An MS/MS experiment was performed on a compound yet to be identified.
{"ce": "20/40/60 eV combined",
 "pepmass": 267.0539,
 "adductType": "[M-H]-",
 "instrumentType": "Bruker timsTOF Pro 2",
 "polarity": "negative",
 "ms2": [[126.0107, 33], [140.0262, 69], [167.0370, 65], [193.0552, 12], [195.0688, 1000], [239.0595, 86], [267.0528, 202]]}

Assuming [M-H]-, what neutral mass results? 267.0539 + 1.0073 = 268.0612 Da.
Formula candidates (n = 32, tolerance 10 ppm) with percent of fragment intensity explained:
C11H13N2O4P -0.4 ppm, 100%
C12H13ClN2O3 -1.1 ppm, 100%
C10H9FN4O4 +1.5 ppm, 100%
C8H11F3N4OS +2.3 ppm, 100%
Coverage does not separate C12H13ClN2O3 from C11H13N2O4P; the formula is C12H13ClN2O3 (-1.1 ppm, RDBE 7).
Main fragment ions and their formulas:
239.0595 C11H12ClN2O2-, loss of carbon monoxide (CO)
195.0688 C10H12ClN2-, loss of C2O3
167.0370 C8H8ClN2-, loss of C4H4O3
140.0262 C7H7ClN-, loss of C5H5NO3
126.0107 C6H5ClN-, loss of C6H7NO3
Which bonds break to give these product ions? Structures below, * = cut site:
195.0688 *NC1CCN(c2ccccc2Cl)C1
126.0107 *N(*)c1ccccc1Cl
Name: {[1-(2-chlorophenyl)pyrrolidin-3-yl]carbamoyl}formic acid; Formula: C12H13ClN2O3; SMILES: O=C(O)C(=O)NC1CCN(c2ccccc2Cl)C1
